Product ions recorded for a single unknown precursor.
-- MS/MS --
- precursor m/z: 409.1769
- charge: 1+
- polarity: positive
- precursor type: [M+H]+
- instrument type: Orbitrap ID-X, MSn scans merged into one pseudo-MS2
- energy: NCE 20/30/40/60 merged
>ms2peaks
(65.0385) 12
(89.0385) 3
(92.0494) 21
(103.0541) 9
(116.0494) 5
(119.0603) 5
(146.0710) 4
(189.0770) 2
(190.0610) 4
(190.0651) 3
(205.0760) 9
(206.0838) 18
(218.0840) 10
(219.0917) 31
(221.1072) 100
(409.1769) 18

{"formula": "C24H20N6O", "rdbe": "18", "smiles": "O=C(NC(Cc1ccccc1)c1nc2ccccc2[nH]1)c1cc(-c2ccccn2)n[nH]1"}
